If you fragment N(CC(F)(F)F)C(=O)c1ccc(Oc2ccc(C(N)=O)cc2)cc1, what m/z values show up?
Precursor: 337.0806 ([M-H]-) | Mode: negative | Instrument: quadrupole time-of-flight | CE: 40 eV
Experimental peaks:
mass | 68.996 | 76.001 | 93.035 | 103.996 | 118.031 | 124.002 | 136.041 | 149.028 | 158.025 | 178.031 | 254.063 | 267.076 | 277.061
Relative intensity | 240 | 268 | 50 | 999 | 28 | 52 | 983 | 57 | 46 | 63 | 42 | 22 | 29
